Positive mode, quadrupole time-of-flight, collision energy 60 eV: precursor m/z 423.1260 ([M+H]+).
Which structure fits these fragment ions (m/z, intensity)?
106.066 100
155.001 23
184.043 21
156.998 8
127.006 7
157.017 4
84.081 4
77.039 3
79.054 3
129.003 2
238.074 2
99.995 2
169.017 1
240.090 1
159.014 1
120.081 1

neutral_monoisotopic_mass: 422.1179. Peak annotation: 184.043 C8H10NO2S+, 157.017 C6H6ClN2O+, 155.001 C6H4ClN2O+, 127.006 C5H4ClN2+, 106.066 C7H8N+, 84.081 C5H10N+, 77.039 C6H5+. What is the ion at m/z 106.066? C7H8N+. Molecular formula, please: C19H23ClN4O3S. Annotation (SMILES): Clc1cc(C(=O)N2CCCCC2)cnc1NCc1ccc(NS(C)(=O)=O)cc1.
